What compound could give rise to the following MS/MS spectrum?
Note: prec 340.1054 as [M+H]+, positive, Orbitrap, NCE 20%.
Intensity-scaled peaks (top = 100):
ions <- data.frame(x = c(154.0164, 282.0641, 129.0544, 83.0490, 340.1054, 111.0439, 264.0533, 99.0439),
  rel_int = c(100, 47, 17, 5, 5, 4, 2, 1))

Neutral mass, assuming [M+H]+: 340.1054 - 1.0073 = 339.0981 Da.
Formula: C15H18ClN3O4, -1.4 ppm, RDBE 8 (one of 36 candidates at 5 ppm).
Proposed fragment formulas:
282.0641 C12H13ClN3O3+, loss of C3H6O
154.0164 C6H5ClN3+, loss of C9H14O4
129.0544 C6H9O3+, loss of C9H10ClN3O
111.0439 C6H7O2+, loss of C9H12ClN3O2
83.0490 C5H7O+, loss of C10H12ClN3O3
Product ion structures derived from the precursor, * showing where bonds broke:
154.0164 *n1ccc2c(Cl)ncnc21
111.0439 *C1OC(C)(C)OC1(*)C
Annotation: c1nc(Cl)c2ccn(C3OC(CO)C4(C)OC(C)(C)OC34)c2n1, C15H18ClN3O4
